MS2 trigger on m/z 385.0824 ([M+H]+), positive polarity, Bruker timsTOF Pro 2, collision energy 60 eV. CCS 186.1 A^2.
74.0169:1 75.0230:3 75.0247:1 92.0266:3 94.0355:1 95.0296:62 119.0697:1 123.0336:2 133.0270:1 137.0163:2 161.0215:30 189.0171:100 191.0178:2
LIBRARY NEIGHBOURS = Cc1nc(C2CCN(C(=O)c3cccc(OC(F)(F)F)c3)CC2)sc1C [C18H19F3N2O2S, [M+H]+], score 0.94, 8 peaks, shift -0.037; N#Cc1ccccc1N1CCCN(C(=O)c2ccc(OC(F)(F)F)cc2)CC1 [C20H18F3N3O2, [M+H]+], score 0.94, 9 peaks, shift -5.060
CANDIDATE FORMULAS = C10H19ClF2N2O9 (+1.1 ppm), C17H15F3N2O3S (-1.1 ppm), C10H24Cl2FN4O2PS (+8.5 ppm); 204 CHNOPSFCl formulas within 10 ppm
FORMULA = C17H15F3N2O3S
SMILES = NC(=O)c1c(NC(=O)c2ccc(OC(F)(F)F)cc2)sc2c1CCCC2
